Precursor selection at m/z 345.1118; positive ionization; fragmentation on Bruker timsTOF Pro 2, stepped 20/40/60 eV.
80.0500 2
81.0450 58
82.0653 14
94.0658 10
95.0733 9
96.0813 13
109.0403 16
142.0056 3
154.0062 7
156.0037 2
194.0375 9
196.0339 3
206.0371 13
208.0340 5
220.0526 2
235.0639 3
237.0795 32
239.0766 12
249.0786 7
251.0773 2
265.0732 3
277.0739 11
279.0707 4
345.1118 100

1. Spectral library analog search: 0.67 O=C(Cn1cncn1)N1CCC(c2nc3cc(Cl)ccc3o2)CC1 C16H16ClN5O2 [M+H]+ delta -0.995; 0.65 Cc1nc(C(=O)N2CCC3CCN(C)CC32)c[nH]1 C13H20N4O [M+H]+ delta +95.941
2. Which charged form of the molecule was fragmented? [M+H]+
3. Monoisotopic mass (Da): 344.1040
4. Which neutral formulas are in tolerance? C10H17ClN10S (-0.5 ppm), C17H17ClN4O2 (+1.5 ppm), C13H23F2O4PS (+6.5 ppm); 92 CHNOPSFCl formulas within 10 ppm
5. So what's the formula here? C17H17ClN4O2
6. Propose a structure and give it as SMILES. O=C(Cn1cccn1)N1CCC(c2nc3cc(Cl)ccc3o2)CC1
7. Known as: 1-[4-(5-chloro-1,3-benzoxazol-2-yl)piperidin-1-yl]-2-(1H-pyrazol-1-yl)ethan-1-one
